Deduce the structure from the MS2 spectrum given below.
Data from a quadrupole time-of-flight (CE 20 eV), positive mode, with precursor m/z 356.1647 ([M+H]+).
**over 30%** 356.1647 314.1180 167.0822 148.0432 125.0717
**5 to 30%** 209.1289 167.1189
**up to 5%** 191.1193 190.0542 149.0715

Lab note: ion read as [M+H]+, so M = 356.1647 - 1.0073 = 355.1574 Da.
Mass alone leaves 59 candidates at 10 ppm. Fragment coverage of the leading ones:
C15H23FN5O2P +0.2 ppm, 100%
C16H23ClFN5O -0.3 ppm, 100%
C14H19F2N7O2 +1.7 ppm, 100%
C16H25N3O4S +2.4 ppm, 100%
Tied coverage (C16H25N3O4S / C14H19F2N7O2). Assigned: C16H25N3O4S | +2.4 ppm | RDBE 6
What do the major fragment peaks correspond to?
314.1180 C13H20N3O4S+, loss of propene (C3H6)
209.1289 C11H17N2O2+, loss of C5H9NO2S
167.0822 C8H11N2O2+, loss of C8H15NO2S
148.0432 C5H10NO2S+, loss of C11H16N2O2
125.0717 C6H9N2O+, loss of C10H17NO3S
Parts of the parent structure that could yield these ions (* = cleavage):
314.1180 *Oc1ncc(C)cc1NC(=O)CC1CS(=O)(=O)CCN1C
209.1289 *CC(=O)Nc1cc(C)cnc1OC(C)C
167.0822 *CC(=O)Nc1cc(C)cnc1O*
148.0432 *C1CS(=O)(=O)CCN1C
Record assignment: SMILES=Cc1cnc(OC(C)C)c(NC(=O)CC2CS(=O)(=O)CCN2C)c1; formula=C16H25N3O4S
